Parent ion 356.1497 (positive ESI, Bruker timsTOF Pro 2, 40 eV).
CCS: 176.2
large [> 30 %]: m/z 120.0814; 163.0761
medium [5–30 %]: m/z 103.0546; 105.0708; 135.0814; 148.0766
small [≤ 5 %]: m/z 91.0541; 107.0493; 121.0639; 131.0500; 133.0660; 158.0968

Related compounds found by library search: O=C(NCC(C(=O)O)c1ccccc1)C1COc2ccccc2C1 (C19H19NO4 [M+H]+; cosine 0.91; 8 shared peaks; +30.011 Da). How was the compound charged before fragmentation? [M+H]+. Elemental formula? C20H21NO5. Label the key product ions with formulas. 163.0761 C10H11O2+; 135.0814 C9H11O+; 120.0814 C8H10N+; 105.0708 C8H9+; 103.0546 C8H7+. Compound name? 3-[(6-methoxy-3,4-dihydro-2H-1-benzopyran-3-yl)formamido]-2-phenylpropanoic acid. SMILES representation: C1(C(=O)NCC(C(=O)O)c2ccccc2)COc2ccc(OC)cc2C1.
